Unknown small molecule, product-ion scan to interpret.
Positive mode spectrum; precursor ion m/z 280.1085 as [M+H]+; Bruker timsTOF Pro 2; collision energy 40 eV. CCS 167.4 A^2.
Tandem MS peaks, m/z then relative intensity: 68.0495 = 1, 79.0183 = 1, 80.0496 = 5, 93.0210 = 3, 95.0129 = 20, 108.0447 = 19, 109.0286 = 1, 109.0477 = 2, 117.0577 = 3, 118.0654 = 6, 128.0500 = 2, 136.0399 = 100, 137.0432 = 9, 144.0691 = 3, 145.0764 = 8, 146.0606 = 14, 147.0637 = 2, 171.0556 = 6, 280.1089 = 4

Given [M+H]+, one obtains M = 280.1085 - 1.0073 = 279.1012 Da.
Entry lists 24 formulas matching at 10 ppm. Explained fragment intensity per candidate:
C7H15FN7O2P +1.2 ppm, 94%
C16H13N3O2 +1.6 ppm, 94%
C13H14FN3O3 -2.5 ppm, 94%
Parsimony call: C16H13N3O2 (+1.6 ppm, RDBE 12) beats C13H14FN3O3, which covers the fragments equally but needs more heteroatom kinds.
What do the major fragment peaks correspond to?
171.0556 C10H7N2O+, loss of C6H7NO
145.0764 C9H9N2+, loss of C7H5NO2
144.0691 C9H8N2+, loss of C7H6NO2
136.0399 C7H6NO2+, loss of C9H8N2
108.0447 C6H6NO+, loss of C10H8N2O
80.0496 C5H6N+, loss of C11H8N2O2
Interpreted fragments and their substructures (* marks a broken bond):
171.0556 *C(=O)Nc1cncc2ccccc12
145.0764 *Nc1cncc2ccccc12
144.0691 *Nc1cncc2ccccc12
136.0399 *C(=O)c1ccc(OC)nc1
Identified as c12ccccc1cncc2NC(=O)c1ccc(OC)nc1 (molecular formula C16H13N3O2).
